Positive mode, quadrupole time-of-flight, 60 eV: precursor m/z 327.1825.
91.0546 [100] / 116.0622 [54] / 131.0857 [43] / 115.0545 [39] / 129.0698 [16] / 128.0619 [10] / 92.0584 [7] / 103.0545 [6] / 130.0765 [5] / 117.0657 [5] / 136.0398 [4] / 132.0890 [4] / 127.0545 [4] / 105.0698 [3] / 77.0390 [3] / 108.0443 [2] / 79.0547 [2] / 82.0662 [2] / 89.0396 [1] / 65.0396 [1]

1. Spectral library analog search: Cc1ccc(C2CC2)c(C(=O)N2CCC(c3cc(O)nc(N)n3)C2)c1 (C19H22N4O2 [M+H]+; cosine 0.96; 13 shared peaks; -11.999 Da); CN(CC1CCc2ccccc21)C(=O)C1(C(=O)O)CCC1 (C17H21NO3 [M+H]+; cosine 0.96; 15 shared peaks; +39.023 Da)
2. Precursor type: [M+H]+
3. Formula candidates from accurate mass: C13H25F3N4S (+0.1 ppm), C18H22N4O2 (+2.9 ppm), C13H23ClN8 (+5.5 ppm), C13H22F4N4O (+6.9 ppm); 32 CHNOPSFCl formulas within 10 ppm
4. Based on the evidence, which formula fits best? C18H22N4O2
5. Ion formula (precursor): C18H23N4O2+
6. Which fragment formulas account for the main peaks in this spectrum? 131.0857 C10H11+, 129.0698 C10H9+, 128.0619 C10H8+, 127.0545 C10H7+, 116.0622 C9H8+, 115.0545 C9H7+, 103.0545 C8H7+, 91.0546 C7H7+
7. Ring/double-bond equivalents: 10
8. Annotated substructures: carboxylic acid, secondary amine, benzene ring
9. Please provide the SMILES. O=C(O)C1CC(NCc2ccc(C3CC3)cc2)C(n2ccnn2)C1
